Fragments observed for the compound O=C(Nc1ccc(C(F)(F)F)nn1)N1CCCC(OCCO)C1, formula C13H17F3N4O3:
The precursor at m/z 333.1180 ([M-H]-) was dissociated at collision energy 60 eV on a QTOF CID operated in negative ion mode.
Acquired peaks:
30-100%:
112.000,132.007,188.008
5-30%:
108.990,160.002,162.029
0-5%:
94.010,160.013
